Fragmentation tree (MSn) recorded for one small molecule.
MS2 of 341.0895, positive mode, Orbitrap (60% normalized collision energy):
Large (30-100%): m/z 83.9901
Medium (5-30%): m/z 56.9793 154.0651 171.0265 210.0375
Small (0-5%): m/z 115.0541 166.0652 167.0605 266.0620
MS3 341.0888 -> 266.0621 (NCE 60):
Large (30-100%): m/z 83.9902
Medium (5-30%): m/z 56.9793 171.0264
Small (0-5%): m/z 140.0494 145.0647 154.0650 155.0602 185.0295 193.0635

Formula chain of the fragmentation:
C17H17N4S2+ -(C3H7S)-> C14H10N4S+
ADDUCT: [M+H]+
FORMULA: C17H16N4S2
SMILES: CCCSCc1nnc2sc(-c3cccc4ccccc34)nn12
